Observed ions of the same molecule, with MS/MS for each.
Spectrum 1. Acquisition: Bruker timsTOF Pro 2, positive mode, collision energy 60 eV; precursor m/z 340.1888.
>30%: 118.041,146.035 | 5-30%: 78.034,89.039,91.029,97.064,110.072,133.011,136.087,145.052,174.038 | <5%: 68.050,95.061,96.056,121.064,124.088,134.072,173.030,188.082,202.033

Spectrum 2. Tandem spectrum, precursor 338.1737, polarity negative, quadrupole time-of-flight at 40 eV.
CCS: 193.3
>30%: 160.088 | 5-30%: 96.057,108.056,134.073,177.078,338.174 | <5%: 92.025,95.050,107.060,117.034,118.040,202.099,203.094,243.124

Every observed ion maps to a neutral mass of 339.1815 from 340.1888 as [M+H]+, 339.1810 from 338.1737 as [M-H]-.
- What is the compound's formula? C17H21N7O
- Peak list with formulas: from the [M+H]+ precursor, 146.035 C7H4N3O+; 136.087 C7H10N3+; 118.041 C6H4N3+; 110.072 C5H8N3+; 91.029 C5H3N2+
- Assigned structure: Cc1nnc2n1CC(NC(=O)c1cnc3c(cnn3C(C)C)c1)CC2
